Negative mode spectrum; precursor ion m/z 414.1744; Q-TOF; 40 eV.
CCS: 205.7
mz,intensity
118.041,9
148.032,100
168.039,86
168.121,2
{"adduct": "[M-H]-", "candidate_formulas": "C21H23F2N5O2 (-0.7 ppm), C18H27ClF5N3 (+0.7 ppm), C15H29Cl2F2N7 (-3.1 ppm), C19H33Cl2F2NO2 (-9.5 ppm); 104 CHNOPSFCl formulas within 10 ppm", "formula": "C21H23F2N5O2", "smiles": "C1CCN(C(CNC(=O)c2ccc3nnc(C(F)F)n3c2)c2cccc(OC)c2)C1"}
